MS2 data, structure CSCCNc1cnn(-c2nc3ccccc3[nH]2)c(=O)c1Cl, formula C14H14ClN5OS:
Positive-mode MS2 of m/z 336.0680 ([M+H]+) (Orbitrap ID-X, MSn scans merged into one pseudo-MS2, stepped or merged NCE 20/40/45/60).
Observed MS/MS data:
336.0680:67[C14H15ClN5OS+] 300.0917:3[C14H14N5OS+] 262.0497:7[C11H9ClN5O+] 261.0426:3[C11H8ClN5O+] 160.0507:4 134.0714:2 133.0636:3 75.0264:100[C3H7S+] 46.9951:17[CH3S+] 44.9795:3[CHS+]
